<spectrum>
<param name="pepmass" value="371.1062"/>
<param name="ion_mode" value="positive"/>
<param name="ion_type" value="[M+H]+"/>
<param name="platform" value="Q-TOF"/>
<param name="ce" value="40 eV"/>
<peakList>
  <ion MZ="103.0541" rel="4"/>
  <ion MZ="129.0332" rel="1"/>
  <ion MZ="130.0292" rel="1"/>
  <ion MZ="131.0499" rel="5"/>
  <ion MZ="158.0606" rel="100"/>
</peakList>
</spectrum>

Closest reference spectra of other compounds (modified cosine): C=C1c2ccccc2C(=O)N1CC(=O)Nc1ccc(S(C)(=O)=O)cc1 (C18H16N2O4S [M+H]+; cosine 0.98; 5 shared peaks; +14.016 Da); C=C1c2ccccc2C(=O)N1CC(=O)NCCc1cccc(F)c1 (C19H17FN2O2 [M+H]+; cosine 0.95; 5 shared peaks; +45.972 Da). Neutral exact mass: 370.0987. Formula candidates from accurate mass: C17H12F2N6O2 (-0.2 ppm), C19H18N2O4S (+0.5 ppm), C22H20ClFS (+8.4 ppm); 138 CHNOPSFCl formulas within 10 ppm. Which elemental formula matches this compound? C19H18N2O4S. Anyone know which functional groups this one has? amide, lactam, sulfone, benzene ring. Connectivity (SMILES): c1ccc2c(c1)C(=O)N(CC(=O)Nc1ccc(S(=O)(=O)CC)cc1)C2=C. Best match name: N-[4-(ethanesulfonyl)phenyl]-2-(1-methylidene-3-oxo-2,3-dihydro-1H-isoindol-2-yl)acetamide.
